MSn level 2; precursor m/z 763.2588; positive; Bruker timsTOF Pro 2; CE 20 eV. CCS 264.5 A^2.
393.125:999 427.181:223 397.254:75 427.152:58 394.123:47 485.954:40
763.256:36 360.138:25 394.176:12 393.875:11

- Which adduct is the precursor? [2M+Na]+
- what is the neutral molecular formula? C20H19FN2O4
